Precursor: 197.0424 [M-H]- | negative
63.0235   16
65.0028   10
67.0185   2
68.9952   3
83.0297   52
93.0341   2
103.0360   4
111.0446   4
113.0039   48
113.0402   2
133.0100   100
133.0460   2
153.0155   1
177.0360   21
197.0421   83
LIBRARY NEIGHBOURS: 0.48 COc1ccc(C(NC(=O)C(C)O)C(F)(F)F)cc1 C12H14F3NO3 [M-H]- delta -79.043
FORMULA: C7H9F3O3
FRAGMENTS: 177.0360 C7H7F2O3-; 133.0100 C5H3F2O2-; 113.0039 C5H2FO2-
SMILES: CC1OCC(C(F)(F)F)C1C(=O)O
INSTRUMENT: Orbitrap ID-X
COLLISION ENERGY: merged NCE 20/30/60
